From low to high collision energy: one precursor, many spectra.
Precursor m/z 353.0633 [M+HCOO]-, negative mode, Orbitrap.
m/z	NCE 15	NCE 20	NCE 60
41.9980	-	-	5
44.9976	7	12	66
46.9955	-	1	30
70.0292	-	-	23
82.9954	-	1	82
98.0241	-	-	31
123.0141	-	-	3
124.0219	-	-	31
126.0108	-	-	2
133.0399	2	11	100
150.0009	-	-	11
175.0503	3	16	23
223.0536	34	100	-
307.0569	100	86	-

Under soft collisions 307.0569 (C14H15N2O2S2-) leads; under hard collisions 133.0399 (C7H5N2O-) leads.
Fragment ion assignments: 307.0569 C14H15N2O2S2-, 223.0536 C10H11N2O2S-, 175.0503 C9H7N2O2-, 150.0009 C7H4NOS-, 133.0399 C7H5N2O-, 124.0219 C6H6NS-, 98.0241 C4H4NO2-, 82.9954 C4H3S-. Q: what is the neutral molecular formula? C14H16N2O2S2. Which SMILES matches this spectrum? c1ccsc1C(C)(O)CNC(=O)c1cccnc1SC.
